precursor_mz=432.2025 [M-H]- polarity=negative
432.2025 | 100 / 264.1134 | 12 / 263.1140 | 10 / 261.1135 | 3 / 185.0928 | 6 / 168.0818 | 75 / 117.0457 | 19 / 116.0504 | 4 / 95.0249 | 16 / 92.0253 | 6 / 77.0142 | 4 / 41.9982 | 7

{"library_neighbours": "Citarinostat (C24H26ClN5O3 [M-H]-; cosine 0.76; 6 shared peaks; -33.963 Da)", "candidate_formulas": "C19H36ClN5S2 (-0.7 ppm), C14H28ClF4N9 (+1.3 ppm), C19H28ClN9O (-1.7 ppm), C16H37ClFN5OS2 (-3.3 ppm), C24H27N5O3 (-3.7 ppm); 57 CHNOPSFCl formulas within 5 ppm", "formula": "C24H27N5O3", "fragments": "264.1134 C16H14N3O-, 263.1140 C12H15N4O3-, 261.1135 C16H13N4-, 185.0928 C8H13N2O3-, 168.0818 C12H10N-, 92.0253 C4H2N3-, 77.0142 C4HN2-, 41.9982 CNO-", "smiles": "O=C(CCCCCCNC(=O)c1cnc(N(c2ccccc2)c2ccccc2)nc1)NO", "instrument": "Orbitrap ID-X", "collision_energy": "NCE 20/30/60 merged"}
